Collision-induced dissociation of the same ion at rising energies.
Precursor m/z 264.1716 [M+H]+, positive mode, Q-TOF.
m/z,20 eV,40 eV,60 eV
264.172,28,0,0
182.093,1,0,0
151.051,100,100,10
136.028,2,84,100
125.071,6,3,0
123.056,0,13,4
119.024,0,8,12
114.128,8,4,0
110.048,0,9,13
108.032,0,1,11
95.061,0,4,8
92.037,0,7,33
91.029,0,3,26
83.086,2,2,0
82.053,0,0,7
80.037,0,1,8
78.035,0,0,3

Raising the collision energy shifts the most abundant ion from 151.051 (C7H7N2O2+) to 136.028 (C6H4N2O2+).
Formula: C14H21N3O2
Smiles: COc1ncccc1NC(=O)N(C)C(C)C1(C)CC1
